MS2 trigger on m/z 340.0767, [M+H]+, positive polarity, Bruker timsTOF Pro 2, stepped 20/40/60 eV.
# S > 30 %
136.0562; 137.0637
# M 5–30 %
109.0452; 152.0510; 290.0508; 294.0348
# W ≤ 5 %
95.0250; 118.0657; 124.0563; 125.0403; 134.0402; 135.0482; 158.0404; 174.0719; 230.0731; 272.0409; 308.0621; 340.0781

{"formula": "C14H14FN3O4S", "name": "ethyl 5-[(4-fluoro-2,3-dihydro-1H-indol-1-yl)sulfonyl]-1H-pyrazole-4-carboxylate", "smiles": "c12c(F)cccc1N(S(=O)(=O)c1[nH]ncc1C(=O)OCC)CC2"}
